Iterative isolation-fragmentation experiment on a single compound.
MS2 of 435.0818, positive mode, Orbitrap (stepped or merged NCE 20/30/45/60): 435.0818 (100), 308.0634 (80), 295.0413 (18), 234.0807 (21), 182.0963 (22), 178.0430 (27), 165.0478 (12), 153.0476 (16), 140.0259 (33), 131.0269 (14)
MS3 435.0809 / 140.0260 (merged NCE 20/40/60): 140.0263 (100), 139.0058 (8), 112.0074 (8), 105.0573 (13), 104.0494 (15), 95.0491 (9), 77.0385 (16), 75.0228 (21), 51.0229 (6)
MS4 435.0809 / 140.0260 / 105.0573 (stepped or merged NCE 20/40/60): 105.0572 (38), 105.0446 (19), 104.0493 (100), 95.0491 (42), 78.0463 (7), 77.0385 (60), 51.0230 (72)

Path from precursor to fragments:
C18H20ClN6OS2+, minus C11H13N5OS2 gives C7H7ClN+, minus Cl gives C7H7N+
adduct: [M+H]+
formula: C18H19ClN6OS2
smiles: Cc1cc(C)nc(SCc2nnc(SCC(=O)Nc3cccc(Cl)c3)n2C)n1
